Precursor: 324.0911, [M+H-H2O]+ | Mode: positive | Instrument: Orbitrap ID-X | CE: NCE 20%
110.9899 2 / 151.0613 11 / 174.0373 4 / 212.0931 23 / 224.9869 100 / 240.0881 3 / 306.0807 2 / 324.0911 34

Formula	C16H15N5O2S
Fragments	240.0881 C12H10N5O+, 212.0931 C11H10N5+, 174.0373 C10H8NS+
Smiles	Cn1cnc2c(NCC(O)c3ccc(-c4cccs4)o3)ncnc21
